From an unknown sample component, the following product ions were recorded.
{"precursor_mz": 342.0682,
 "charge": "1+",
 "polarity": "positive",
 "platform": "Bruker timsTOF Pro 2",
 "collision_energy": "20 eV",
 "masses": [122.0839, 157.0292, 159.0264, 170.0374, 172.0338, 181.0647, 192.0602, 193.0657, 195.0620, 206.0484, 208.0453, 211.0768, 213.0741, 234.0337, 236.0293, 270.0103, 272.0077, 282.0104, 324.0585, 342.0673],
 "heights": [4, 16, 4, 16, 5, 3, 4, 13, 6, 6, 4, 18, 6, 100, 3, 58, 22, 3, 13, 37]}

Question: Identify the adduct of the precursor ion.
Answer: [M+H]+
Question: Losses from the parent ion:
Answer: H2O (water) to 324.0585
Question: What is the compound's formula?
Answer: C14H16ClN3O3S
Question: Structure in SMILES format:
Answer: c1(CO)cccc(NS(=O)(=O)c2ccnn2C2CCC2)c1Cl
Question: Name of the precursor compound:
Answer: N-[2-chloro-3-(hydroxymethyl)phenyl]-1-cyclobutyl-1H-pyrazole-5-sulfonamide
